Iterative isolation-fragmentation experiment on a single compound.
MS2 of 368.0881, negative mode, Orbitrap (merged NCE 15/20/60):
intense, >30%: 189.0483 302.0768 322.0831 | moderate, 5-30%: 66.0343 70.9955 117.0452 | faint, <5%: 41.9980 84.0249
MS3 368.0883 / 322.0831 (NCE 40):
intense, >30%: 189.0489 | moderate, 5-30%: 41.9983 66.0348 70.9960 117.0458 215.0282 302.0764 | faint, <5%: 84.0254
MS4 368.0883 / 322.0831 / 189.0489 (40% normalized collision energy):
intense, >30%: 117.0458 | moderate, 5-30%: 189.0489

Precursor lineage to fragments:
C16H16F2N3O3S-, minus CH2O2 gives C15H14F2N3OS-, minus C5H5F2NO gives C10H9N2S-
ADDUCT: [M+HCOO]-
FORMULA: C15H15F2N3OS
SMILES: Cc1csc(-c2ccc(NC(=O)N3CCC(F)(F)C3)cc2)n1
